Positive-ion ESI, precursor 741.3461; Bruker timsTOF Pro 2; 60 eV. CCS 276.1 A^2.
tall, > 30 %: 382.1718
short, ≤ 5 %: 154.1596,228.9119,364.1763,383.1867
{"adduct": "[2M+Na]+", "formula": "C18H25N5OS", "smiles": "CN(Cc1nnc2n(C)c(=O)c3sccc3n12)C1CCC(C)(C)CC1"}
